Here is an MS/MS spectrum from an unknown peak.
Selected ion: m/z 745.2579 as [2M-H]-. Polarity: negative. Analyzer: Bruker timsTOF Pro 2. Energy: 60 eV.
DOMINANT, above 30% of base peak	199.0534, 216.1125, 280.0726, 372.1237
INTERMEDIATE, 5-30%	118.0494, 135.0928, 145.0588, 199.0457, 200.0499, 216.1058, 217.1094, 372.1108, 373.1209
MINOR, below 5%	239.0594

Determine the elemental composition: C16H19N7O2S. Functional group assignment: sulfonamide, pyridine, imidazole. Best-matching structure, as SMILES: CC1CCCc2nc(S(=O)(=O)Nc3ncn(Cc4ccncc4)n3)cn21.
